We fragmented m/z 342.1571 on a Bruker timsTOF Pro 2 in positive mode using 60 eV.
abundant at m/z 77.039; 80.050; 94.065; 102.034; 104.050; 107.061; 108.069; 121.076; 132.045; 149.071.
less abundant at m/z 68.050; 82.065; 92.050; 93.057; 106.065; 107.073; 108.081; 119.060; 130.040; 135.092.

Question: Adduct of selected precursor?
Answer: [M+H]+
Question: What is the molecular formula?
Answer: C17H19N5O3
Question: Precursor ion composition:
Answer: C17H20N5O3+
Question: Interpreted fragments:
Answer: 107.061 C6H7N2+, 102.034 C7H4N+, 94.065 C6H8N+, 80.050 C5H6N+, 77.039 C6H5+
Question: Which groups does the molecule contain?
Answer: amide, methoxy, nitrile, benzene ring, pyrrolidine
Question: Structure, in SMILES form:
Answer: COC1CN(C(=O)COc2ccccc2C#N)CC1c1cn(C)nn1
